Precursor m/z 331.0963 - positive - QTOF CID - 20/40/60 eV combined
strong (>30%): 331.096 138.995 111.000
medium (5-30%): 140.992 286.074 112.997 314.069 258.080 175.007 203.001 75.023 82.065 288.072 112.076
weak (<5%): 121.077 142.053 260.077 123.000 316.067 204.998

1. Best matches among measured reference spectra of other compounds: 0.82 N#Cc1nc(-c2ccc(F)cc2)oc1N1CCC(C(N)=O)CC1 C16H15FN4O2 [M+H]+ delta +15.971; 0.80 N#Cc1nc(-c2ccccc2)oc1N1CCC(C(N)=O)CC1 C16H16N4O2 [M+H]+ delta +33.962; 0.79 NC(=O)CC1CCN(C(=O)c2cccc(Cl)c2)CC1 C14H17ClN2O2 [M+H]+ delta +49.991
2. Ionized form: [M+H]+
3. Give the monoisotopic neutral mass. 330.0884
4. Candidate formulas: C16H15ClN4O2 (+2.0 ppm), C7H16F5N4O3P (+3.0 ppm), C15H23O2PS2 (+4.0 ppm), C13H16ClF5N2 (-9.7 ppm); 81 CHNOPSFCl formulas within 10 ppm
5. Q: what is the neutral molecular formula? C16H15ClN4O2
6. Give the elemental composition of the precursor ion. C16H16ClN4O2+
7. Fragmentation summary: 314.069 C16H13ClN3O2+; 286.074 C15H13ClN3O+; 258.080 C14H13ClN3+; 175.007 C9H4ClN2+; 111.000 C6H4Cl+
8. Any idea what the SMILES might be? N#Cc1nc(-c2ccc(Cl)cc2)oc1N1CCC(C(N)=O)CC1
